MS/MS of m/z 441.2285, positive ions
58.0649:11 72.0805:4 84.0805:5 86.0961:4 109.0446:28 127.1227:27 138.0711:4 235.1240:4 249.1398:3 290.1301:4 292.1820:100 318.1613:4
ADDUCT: [M+H]+
CANDIDATE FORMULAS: C18H30FN8O2P (-0.3 ppm), C21H35F3O4S (+0.9 ppm), C24H29FN4O3 (-2.6 ppm), C15H31F2N8O3P (-2.9 ppm), C14H32F4N6O3S (+4.4 ppm); 63 CHNOPSFCl formulas within 5 ppm
FORMULA: C24H29FN4O3
DIAGNOSTIC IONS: 109.0446 = fluorobenzyl
GROUPS: lactam; methoxy; tertiary amine; urea; benzene ring; aryl fluoride
NAME: 4-{1-[(4-FLUOROPHENYL)METHYL]-2-OXOPYRROLIDIN-3-YL}-N-(4-METHOXYPHENYL)-1,4-DIAZEPANE-1-CARBOXAMIDE
SMILES: COc1ccc(NC(=O)N2CCCN(C3CCN(Cc4ccc(F)cc4)C3=O)CC2)cc1
INSTRUMENT: Orbitrap ID-X
COLLISION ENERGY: stepped or merged NCE 15/20/30/60
